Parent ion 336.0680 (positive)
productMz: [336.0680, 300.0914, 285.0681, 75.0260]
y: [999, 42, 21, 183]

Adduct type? [M+H]+. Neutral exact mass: 335.0608. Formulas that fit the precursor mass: C14H14ClN5OS (-0.1 ppm), C14H20Cl2NO2P (-0.4 ppm), C11H14F5NO3S (-2.2 ppm), C8H15F2N3O7S (+2.5 ppm), C8H18FN3O6S2 (-4.1 ppm); 44 CHNOPSFCl formulas within 5 ppm. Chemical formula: C14H14ClN5OS. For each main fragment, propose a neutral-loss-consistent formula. 300.0914 C14H14N5OS+; 75.0260 C3H7S+. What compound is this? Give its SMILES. CSCCNc1cnn(-c2nc3ccccc3[nH]2)c(=O)c1Cl. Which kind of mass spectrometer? Orbitrap ID-X. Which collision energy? NCE 20.
